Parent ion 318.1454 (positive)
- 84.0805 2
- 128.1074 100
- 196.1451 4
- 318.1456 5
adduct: [M+H]+
formula: C16H19N3O4
groups: alcohol; tertiary amine; benzene ring; piperidine
smiles: c1(-c2noc(CN3CCCCC3CO)n2)ccc2c(c1)OCO2
instrument: Bruker timsTOF Pro 2
collision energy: 20 eV
ccs: 179.3
